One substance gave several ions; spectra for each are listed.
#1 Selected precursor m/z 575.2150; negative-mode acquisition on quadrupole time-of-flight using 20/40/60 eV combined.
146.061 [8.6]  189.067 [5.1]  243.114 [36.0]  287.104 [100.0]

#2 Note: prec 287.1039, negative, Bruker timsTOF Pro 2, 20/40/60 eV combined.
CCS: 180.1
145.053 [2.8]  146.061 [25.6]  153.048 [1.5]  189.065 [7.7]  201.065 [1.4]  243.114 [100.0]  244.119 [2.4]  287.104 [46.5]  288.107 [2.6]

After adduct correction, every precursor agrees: 288.1111 from 575.2150 as [2M-H]-; 288.1112 from 287.1039 as [M-H]-.
So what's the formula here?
C15H16N2O4
Note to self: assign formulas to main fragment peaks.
from the [M-H]- precursor, 243.114 C14H15N2O2-; 146.061 C9H8NO-
Structure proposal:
O=C1CCc2cc(C(=O)N3CCC(C(=O)O)C3)ccc2N1
Which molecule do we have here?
1-(2-oxo-1,2,3,4-tetrahydroquinoline-6-carbonyl)pyrrolidine-3-carboxylic acid
